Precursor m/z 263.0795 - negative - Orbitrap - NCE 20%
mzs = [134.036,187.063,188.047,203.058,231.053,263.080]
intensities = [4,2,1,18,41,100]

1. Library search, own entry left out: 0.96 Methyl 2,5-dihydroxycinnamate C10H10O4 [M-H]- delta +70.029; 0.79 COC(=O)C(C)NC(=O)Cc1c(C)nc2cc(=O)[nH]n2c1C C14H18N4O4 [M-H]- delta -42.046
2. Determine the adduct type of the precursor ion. [M-H]-
3. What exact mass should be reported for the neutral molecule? 264.0859
4. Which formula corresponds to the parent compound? C11H12N4O4
5. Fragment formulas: 231.053 C10H7N4O3-; 203.058 C9H7N4O2-; 134.036 C6H4N3O-
6. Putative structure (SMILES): c1(=O)[nH]c2ccc(C(=O)NC(C)C(=O)OC)nc2[nH]1
